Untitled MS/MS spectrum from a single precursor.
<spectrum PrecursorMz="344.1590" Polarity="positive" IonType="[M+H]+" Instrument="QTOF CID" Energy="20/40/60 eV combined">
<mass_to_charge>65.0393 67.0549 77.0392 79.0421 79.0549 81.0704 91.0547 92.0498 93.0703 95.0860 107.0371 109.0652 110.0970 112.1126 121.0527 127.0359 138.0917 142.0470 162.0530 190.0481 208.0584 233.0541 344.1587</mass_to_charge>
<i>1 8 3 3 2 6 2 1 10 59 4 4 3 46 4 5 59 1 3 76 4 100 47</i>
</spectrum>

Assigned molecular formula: C16H20F3N3O2. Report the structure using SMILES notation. O=C(NCc1cccc(OCC(F)(F)F)n1)N1CCC2CCCC21.
